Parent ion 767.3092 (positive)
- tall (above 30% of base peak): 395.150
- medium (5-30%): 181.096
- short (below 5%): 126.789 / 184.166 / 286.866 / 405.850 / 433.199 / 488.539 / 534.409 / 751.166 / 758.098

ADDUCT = [2M+Na]+
FORMULA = C19H21FN4O3
PRECURSOR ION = C38H42F2N8NaO6+
INSTRUMENT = Bruker timsTOF Pro 2
COLLISION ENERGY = 60 eV
CCS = 257.8
